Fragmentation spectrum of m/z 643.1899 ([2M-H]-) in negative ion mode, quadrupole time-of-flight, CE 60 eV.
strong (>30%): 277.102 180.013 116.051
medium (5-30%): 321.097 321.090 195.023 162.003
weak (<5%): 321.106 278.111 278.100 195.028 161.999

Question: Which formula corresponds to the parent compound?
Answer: C15H18N2O4S
Question: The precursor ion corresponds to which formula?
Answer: C30H35N4O8S2-
Question: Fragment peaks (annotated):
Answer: 195.023 C8H7N2O2S-, 180.013 C8H6NO2S-, 162.003 C8H4NOS-, 116.051 C8H6N-
Question: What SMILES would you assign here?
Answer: N1(S(=O)(=O)c2cc(C#N)ccc2C)CCC(C(=O)O)C(C)C1
Question: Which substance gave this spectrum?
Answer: 1-(5-cyano-2-methylbenzenesulfonyl)-3-methylpiperidine-4-carboxylic acid
